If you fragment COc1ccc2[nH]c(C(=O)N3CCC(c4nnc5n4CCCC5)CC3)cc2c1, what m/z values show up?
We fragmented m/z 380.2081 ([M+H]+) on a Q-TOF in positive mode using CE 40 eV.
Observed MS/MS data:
30-100%: 207.1614 [C11H19N4+], 233.1403 [C12H17N4O+] | 5-30%: 174.0557 [C10H8NO2+] | 0-5%: 190.1345 [C11H16N3+], 124.0877 [C6H10N3+], 146.0608 [C9H8NO+], 205.1456 [C11H17N4+]
